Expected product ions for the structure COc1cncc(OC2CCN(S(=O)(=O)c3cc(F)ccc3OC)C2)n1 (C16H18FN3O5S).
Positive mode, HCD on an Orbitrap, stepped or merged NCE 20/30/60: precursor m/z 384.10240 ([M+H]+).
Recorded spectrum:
m/z | 384.10241 | 258.05974 | 97.04503 | 207.01247 | 127.05032 | 123.03579 | 113.04008 | 189.00189 | 141.03502 | 95.04939 | 167.08158 | 68.04946 | 105.04511 | 69.05728 | 84.04428 | 225.02293 | 99.05551 | 84.03204 | 168.99598 | 111.04445
abundance | 100 | 91 | 87 | 86 | 67 | 35 | 34 | 21 | 20 | 19 | 15 | 10 | 8 | 7 | 7 | 6 | 5 | 4 | 4 | 4
